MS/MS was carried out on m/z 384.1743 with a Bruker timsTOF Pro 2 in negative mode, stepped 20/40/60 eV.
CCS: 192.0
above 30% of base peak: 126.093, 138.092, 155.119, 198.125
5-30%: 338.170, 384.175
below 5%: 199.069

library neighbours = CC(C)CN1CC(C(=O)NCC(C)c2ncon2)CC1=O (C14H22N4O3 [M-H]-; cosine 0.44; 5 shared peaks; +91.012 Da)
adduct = [M+HCOO]-
formula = C17H23F2N3O2
fragments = 338.170 C17H22F2N3O2-, 198.125 C9H16N3O2-, 155.119 C8H15N2O-, 138.092 C8H12NO-, 126.093 C7H12NO-
smiles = O=C(CCNC(=O)NCCc1cc(F)cc(F)c1)NC1CCCC1
